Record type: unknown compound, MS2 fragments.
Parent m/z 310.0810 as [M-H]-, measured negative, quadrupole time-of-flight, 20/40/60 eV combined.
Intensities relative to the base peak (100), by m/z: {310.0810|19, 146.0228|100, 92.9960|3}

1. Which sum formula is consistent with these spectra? C14H12F3N3O2
2. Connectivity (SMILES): COc1ncc(C)cc1NC(=O)c1cccnc1C(F)(F)F
